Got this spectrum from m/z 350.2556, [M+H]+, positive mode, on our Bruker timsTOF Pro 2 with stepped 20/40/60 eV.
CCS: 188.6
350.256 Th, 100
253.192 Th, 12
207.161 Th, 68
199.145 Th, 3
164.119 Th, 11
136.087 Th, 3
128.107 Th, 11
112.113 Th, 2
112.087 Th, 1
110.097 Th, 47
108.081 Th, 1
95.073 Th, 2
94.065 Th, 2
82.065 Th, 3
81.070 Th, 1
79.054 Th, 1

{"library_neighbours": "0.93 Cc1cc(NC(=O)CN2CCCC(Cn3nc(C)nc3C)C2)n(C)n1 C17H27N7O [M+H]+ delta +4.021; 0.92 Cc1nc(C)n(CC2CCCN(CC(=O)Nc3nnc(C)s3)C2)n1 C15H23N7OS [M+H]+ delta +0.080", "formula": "C18H31N5O2", "rdbe": "6", "smiles": "CCC1CN(C(=O)CN2CCCC(Cn3nc(C)nc3C)C2)CCO1", "name": "2-{3-[(3,5-dimethyl-1H-1,2,4-triazol-1-yl)methyl]piperidin-1-yl}-1-(2-ethylmorpholin-4-yl)ethan-1-one"}
